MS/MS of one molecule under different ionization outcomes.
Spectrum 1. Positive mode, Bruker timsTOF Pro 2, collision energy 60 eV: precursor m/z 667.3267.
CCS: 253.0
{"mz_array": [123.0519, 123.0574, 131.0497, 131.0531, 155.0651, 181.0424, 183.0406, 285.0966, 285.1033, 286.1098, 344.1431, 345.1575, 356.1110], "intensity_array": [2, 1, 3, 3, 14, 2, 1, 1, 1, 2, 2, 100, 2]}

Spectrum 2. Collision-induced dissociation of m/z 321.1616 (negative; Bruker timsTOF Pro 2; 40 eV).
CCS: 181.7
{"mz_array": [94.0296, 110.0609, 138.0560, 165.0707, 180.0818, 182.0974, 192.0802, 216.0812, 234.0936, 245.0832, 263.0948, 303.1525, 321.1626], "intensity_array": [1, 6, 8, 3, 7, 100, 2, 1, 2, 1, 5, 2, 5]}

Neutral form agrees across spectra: 322.1687 from 667.3267 as [2M+Na]+; 322.1689 from 321.1616 as [M-H]-.
Proposed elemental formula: C20H22N2O2
Give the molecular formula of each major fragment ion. from the [M-H]- precursor, 263.0948 C17H13NO2-; 182.0974 C13H12N-; 180.0818 C13H10N-; 138.0560 C7H8NO2-; 110.0609 C6H8NO-
Propose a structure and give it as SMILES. C1C(=O)NC(C)CC1C(=O)Nc1ccccc1Cc1ccccc1
